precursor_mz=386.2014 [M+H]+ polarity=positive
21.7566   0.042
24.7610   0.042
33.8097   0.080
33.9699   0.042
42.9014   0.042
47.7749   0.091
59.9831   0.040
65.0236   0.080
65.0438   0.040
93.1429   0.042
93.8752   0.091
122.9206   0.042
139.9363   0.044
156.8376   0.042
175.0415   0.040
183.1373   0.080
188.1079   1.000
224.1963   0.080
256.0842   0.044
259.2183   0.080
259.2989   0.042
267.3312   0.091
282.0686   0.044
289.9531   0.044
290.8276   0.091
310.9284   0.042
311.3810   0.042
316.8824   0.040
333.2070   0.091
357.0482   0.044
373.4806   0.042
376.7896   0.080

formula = C20H27N5OS
fragments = 282.0686 C15H12N3OS+, 188.1079 C12H14NO+
smiles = Cc1nsc(N2CCCN(Cc3ccc(C(=O)N4CCCC4)cc3)CC2)n1
instrument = Bruker timsTOF Pro 2
collision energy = 40 eV
ccs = 271.3
